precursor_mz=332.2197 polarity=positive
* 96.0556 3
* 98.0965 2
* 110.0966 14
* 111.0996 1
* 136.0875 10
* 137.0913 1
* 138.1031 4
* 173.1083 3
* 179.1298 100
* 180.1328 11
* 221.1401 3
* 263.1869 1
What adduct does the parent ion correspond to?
[M+H]+
Exact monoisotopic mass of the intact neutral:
331.2121
Anyone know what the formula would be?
C16H25N7O
Annotated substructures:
amide; tertiary amine; piperidine; pyrazole
Proposed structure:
CC(C)n1nccc1NC(=O)CN1CCCC(Cn2cncn2)C1
Which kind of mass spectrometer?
Bruker timsTOF Pro 2
Which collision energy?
40 eV
Collision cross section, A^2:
181.6
